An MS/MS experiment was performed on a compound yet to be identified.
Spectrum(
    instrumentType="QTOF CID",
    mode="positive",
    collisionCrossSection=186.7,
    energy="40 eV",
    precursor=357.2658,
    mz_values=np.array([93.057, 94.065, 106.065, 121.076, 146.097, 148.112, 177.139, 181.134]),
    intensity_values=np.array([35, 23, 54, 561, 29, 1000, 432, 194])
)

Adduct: [M+H]+
Formula: C21H32N4O
Smiles: Cc1nn(C)c(C)c1C1OCCC1CNC(CC(C)C)c1ccccn1
Name: [3-methyl-1-(pyridin-2-yl)butyl]({[(2S,3R)-2-(1,3,5-trimethyl-1H-pyrazol-4-yl)oxolan-3-yl]methyl})amine
